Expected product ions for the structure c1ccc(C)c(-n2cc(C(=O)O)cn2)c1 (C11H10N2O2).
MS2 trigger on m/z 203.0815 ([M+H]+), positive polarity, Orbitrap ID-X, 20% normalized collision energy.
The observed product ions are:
**abundant [over 30%]** 203.081
**less abundant [5 to 30%]** 159.092 185.071
**low abundance [up to 5%]** 132.081 157.076
